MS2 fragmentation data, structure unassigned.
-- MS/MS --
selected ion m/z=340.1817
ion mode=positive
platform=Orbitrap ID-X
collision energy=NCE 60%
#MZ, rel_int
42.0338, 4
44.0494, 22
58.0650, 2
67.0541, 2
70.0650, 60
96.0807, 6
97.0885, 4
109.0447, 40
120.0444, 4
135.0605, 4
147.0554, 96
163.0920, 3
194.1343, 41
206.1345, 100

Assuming [M+H]+, subtracting the adduct gives 340.1817 - 1.0073 = 339.1744 Da for the neutral.
Of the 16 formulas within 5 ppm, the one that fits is C20H22FN3O (-0.8 ppm, RDBE 11).
Fragment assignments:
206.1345 C13H17FN+, loss of C7H6N2O
194.1343 C12H17FN+, loss of C8H6N2O
147.0554 C8H7N2O+, loss of C12H16FN
109.0447 C7H6F+, loss of C13H17N3O; fluorobenzyl
97.0885 C6H11N+, loss of C14H12FN2O
96.0807 C6H10N+, loss of C14H13FN2O
70.0650 C4H8N+, loss of C16H15FN2O
44.0494 C2H6N+, loss of C18H17FN2O
42.0338 C2H4N+, loss of C18H19FN2O
All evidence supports C20H22FN3O with the connectivity Oc1ccc2nc(CN3CCC(Cc4ccccc4F)CC3)[nH]c2c1.
Can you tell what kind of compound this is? Benzylpiperidines
